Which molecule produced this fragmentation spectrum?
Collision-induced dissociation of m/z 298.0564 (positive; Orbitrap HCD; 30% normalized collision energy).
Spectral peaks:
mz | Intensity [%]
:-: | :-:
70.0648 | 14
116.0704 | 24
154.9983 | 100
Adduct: [M+H]+
Formula: C13H15NO3S2
Smiles: C1(C(=O)O)CCCN1C(=O)C1SCCc2sccc21
